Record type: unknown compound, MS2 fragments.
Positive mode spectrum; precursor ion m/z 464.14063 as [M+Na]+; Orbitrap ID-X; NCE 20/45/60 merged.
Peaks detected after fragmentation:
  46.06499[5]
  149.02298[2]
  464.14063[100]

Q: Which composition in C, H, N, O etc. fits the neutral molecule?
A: C23H24FN3O3S
Q: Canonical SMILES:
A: COc1ccccc1OCC(=O)N1CCN(Cc2nc(-c3ccc(F)cc3)cs2)CC1
